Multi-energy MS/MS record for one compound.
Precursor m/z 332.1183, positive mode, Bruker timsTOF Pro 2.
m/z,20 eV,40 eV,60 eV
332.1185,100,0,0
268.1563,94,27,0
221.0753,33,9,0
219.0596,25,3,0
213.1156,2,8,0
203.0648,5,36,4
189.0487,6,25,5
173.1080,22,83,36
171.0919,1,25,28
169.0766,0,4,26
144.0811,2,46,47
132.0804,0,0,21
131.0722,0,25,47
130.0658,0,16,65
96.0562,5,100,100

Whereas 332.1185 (C15H18N5O2S+) is the most intense fragment under gentle conditions, 96.0562 (C4H6N3+) prevails under harsh ones.
Precursor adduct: [M+H]+
Q: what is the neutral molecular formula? C15H17N5O2S
Elucidated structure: Cc1cccc(-n2ccnc2S(=O)(=O)Cc2ncnn2C)c1C
What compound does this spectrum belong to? 5-({[1-(2,3-dimethylphenyl)-1H-imidazol-2-yl]sulfonyl}methyl)-1-methyl-1H-1,2,4-triazole
